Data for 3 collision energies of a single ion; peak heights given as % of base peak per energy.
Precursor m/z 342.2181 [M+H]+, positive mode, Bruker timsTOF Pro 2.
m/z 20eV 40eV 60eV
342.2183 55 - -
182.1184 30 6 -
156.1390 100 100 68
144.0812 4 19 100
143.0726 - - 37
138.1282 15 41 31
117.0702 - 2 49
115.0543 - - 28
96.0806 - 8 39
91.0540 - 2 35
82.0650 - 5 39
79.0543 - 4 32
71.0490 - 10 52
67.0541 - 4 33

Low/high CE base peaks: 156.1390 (C9H18NO+) / 144.0812 (C10H10N+).
FRAGMENTS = 182.1184 C10H16NO2+, 156.1390 C9H18NO+, 144.0812 C10H10N+, 143.0726 C10H9N+, 138.1282 C9H16N+, 115.0543 C9H7+, 96.0806 C6H10N+, 91.0540 C7H7+
FORMULA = C20H27N3O2
SMILES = O=C(NCCc1cccc2[nH]ccc12)N1CCC(C2CCCO2)CC1
